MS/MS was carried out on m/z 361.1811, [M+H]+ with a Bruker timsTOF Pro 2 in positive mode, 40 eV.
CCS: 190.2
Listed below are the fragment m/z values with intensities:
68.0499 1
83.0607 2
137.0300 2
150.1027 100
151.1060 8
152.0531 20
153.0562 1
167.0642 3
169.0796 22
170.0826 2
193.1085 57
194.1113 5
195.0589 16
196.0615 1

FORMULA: C17H24N6OS
SMILES: CCc1nc2n(n1)CCCC2NC(=O)N1CCC(c2nccs2)CC1
NAME: N-{2-ethyl-5H,6H,7H,8H-[1,2,4]triazolo[1,5-a]pyridin-8-yl}-4-(1,3-thiazol-2-yl)piperidine-1-carboxamide
